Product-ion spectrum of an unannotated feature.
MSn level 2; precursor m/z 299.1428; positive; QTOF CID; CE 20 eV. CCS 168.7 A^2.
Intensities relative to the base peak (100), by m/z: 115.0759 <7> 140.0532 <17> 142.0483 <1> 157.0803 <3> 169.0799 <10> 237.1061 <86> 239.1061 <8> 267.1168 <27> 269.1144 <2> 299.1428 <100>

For [M+H]+ the neutral molecule weighs 299.1428 - 1.0073 = 298.1355.
Even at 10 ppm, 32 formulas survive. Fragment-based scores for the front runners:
C14H22N2O3S +1.4 ppm, 93%
C13H24ClFO4 +2.7 ppm, 81%
C8H23N6O2PS +4.8 ppm, 94%
Fragment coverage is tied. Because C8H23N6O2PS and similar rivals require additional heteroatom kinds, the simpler C14H22N2O3S is chosen (+1.4 ppm; RDBE 5).
Sub-formulas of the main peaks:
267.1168 C13H19N2O2S+, loss of methanol (CH4O)
237.1061 C12H17N2OS+, loss of C2H6O2
169.0799 C8H13N2S+, loss of C6H10O3
157.0803 C7H13N2S+, loss of C7H10O3
140.0532 C7H10NS+, loss of C7H13NO3
115.0759 C6H11O2+, loss of C8H12N2OS
Structural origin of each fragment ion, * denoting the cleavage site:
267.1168 *C1(C(=O)NCCc2sc(C)nc2C)CCOCC1
157.0803 *NCCc1sc(C)nc1C
140.0532 *CCc1sc(C)nc1C
115.0759 *C1(OC)CCOCC1
Final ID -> COC1(C(=O)NCCc2sc(C)nc2C)CCOCC1 | C14H22N2O3S
